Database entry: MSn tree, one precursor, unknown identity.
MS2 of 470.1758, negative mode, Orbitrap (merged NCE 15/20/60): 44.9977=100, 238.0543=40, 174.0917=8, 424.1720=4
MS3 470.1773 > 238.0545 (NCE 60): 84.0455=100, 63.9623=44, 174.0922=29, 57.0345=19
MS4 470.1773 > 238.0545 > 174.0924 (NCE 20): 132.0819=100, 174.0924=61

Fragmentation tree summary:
C24H28N3O5S- -(C13H16N2O2)-> C11H12NO3S- -(O2S)-> C11H12NO-
Selected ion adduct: [M+HCOO]-
Which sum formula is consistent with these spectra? C23H27N3O3S
Proposed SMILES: CC(=O)N1CCCc2ccc(S(=O)(=O)N(Cc3ccc(C#N)cc3)CC(C)C)cc21
